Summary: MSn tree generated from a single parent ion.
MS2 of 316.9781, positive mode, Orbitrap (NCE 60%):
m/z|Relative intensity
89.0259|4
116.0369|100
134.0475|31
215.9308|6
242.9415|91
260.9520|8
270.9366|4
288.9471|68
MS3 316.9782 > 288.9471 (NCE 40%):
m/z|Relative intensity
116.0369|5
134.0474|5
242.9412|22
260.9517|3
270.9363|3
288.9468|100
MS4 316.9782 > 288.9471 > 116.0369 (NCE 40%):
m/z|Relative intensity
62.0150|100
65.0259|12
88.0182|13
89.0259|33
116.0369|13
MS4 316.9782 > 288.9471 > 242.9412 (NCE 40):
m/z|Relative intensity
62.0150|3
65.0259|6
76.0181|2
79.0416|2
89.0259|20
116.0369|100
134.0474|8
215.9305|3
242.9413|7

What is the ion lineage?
C10H10IN2O2+ -(C2H4)-> C8H6IN2O2+ -(CH2IO2)-> C7H4N2+
C10H10IN2O2+ -(C2H4)-> C8H6IN2O2+ -(CH2O2)-> C7H4IN2+
- Note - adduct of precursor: [M+H]+
- Neutral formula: C10H9IN2O2
- SMILES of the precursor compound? CCOC(=O)c1cccn2c(I)cnc12
